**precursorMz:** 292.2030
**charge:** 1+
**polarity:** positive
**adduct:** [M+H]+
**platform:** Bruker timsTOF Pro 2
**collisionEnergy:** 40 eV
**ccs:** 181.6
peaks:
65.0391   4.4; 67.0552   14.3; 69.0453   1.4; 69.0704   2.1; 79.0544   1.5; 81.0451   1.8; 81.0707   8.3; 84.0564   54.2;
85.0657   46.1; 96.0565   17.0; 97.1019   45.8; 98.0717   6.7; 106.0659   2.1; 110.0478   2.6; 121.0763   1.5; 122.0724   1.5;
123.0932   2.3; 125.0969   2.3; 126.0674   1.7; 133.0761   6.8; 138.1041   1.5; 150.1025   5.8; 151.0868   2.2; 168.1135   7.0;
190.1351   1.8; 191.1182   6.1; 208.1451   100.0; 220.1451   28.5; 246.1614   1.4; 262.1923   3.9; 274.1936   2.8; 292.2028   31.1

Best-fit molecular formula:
C16H25N3O2
Molecular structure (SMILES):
CC1CCC(CC(=O)Nc2cnn(CC3CCCO3)c2)C1
